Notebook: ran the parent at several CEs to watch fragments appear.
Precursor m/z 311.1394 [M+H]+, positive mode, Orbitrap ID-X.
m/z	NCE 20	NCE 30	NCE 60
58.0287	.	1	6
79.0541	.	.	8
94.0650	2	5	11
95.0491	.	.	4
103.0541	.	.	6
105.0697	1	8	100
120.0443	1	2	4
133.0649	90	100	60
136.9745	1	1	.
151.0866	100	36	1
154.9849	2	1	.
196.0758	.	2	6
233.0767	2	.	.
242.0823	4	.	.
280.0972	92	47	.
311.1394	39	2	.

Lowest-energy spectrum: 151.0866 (C8H11N2O+) on top. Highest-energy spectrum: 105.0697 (C8H9+) on top.
What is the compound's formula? C18H18N2O3
Top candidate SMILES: CNC(=O)c1cccc(NC(=O)C2CCOc3ccccc32)c1
